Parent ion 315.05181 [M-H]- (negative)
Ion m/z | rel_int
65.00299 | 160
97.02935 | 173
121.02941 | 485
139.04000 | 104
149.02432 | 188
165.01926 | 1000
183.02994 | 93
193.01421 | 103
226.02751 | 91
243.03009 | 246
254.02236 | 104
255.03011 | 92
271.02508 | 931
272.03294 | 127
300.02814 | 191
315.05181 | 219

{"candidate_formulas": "C9H18ClN2O6P (0.0 ppm), C9H9F5N4O3 (-1.2 ppm), C16H12O7 (+2.5 ppm), C17H11ClF2N2 (+3.8 ppm); 39 CHNOPSFCl formulas within 5 ppm", "formula": "C16H12O7", "fragments": "300.02814 C15H8O7-; 272.03294 C14H8O6-; 271.02508 C14H7O6-; 165.01926 C8H5O4-; 149.02432 C8H5O3-", "neutral_losses": "CH3 (a methyl radical) to 300.02814", "class": "Phenylpropanoids and polyketides > Flavonoids", "np_class": "Shikimates and Phenylpropanoids / Flavonoids / Flavonols", "name": "Azaleatin", "smiles": "COc1cc(O)cc2oc(-c3ccc(O)c(O)c3)c(O)c(=O)c12", "reported_from": "Rhododendron luteum, Rhododendron dauricum, Carya illinoinensis, among others", "instrument": "Orbitrap ID-X", "collision_energy": "NCE 45"}
